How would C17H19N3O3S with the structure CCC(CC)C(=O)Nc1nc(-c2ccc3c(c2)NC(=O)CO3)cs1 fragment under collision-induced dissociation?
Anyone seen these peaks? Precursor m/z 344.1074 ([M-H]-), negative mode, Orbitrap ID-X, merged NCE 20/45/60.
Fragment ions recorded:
MZ 139.0869 | height 28; MZ 171.0430 | height 5; MZ 177.0118 | height 8; MZ 204.0227 | height 27; MZ 219.0223 | height 9; MZ 246.0335 | height 6; MZ 302.0958 | height 25; MZ 344.1073 | height 100
